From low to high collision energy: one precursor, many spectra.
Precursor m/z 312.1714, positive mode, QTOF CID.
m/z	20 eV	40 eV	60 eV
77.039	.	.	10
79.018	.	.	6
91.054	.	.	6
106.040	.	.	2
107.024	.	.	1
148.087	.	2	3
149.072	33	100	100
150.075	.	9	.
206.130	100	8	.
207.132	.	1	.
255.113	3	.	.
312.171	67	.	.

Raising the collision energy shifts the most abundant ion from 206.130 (C11H16N3O+) to 149.072 (C8H9N2O+).
adduct	[M+H]+
formula	C18H21N3O2
smiles	c1cccc2c1OC(C)CN(C(=O)c1cc3n(n1)CCCC3)C2
